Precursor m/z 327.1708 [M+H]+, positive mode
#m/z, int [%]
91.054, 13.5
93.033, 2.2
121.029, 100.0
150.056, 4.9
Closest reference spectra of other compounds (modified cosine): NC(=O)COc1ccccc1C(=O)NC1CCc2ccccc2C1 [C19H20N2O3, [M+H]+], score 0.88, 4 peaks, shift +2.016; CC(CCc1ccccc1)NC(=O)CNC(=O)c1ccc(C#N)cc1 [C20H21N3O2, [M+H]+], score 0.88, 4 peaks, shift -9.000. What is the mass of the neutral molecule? 326.1630. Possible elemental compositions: C19H22N2O3 (+1.5 ppm), C11H26N4O5S (+3.5 ppm), C9H20F6N6 (-5.6 ppm), C14H28FO5P (-7.1 ppm), C15H18N8O (+9.7 ppm); 39 CHNOPSFCl formulas within 10 ppm. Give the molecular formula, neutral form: C19H22N2O3. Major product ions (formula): 150.056 C8H8NO2+, 121.029 C7H5O2+, 91.054 C7H7+. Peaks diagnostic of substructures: 91.054 = benzyl/tropylium. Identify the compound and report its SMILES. CCC(CNC(=O)c1ccccc1OCC(N)=O)c1ccccc1. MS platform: Bruker timsTOF Pro 2. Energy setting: 40 eV. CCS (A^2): 179.2.
